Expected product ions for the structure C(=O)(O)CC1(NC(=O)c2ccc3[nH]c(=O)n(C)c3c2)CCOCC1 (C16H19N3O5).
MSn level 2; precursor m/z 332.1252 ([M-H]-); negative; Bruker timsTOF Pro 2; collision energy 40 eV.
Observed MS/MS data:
**+++, above 30% of base peak** 147.0572 [C8H7N2O-] 190.0625 [C9H8N3O2-]
**++, 5-30%** 132.0335 [C7H4N2O-] 242.0923 [C13H12N3O2-]
**+, below 5%** 173.0691 [C7H11NO4-] 272.1023 [C14H14N3O3-]
Ion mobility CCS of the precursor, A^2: 181.9
